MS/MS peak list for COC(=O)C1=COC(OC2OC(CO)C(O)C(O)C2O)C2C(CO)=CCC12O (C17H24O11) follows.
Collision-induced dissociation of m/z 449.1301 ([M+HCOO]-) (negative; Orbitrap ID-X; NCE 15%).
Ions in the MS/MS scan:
- major: 241.0708 [C11H13O6-]; 101.0244 [C4H5O3-]
- moderate: 179.0559 [C6H11O6-]; 44.9980 [CHO2-]; 449.1278; 89.0244 [C3H5O3-]; 403.1225 [C17H23O11-]; 119.0350 [C4H7O4-]
- minor: 161.0455 [C6H9O5-]; 139.0400 [C7H7O3-]; 143.0348 [C6H7O4-]; 113.0245 [C5H5O3-]; 59.0137 [C2H3O2-]
